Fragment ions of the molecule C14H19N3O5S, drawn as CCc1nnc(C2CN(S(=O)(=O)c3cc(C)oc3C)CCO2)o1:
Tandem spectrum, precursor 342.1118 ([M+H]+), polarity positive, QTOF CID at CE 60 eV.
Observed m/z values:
strong (>30%): 111.044 95.049 [C6H7O+] 67.055 [C5H7+] 99.056 [C4H7N2O+] 65.039 [C5H5+]
medium (5-30%): 125.071 [C6H9N2O+] 152.082 [C7H10N3O+] 84.045 [C4H6NO+] 81.034 [C5H5O+] 159.011 [C6H7O3S+] 97.040 [C4H5N2O+] 143.017 [C6H7O2S+] 128.057 [C5H8N2O2+] 83.061 [C4H7N2+] 86.061 [C4H8NO+] 113.071 [C5H9N2O+] 69.009 [C2HN2O+] 117.001 [C4H5O2S+] 150.066 [C7H8N3O+] 85.052 [C4H7NO+]
Ion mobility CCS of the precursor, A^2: 175.0
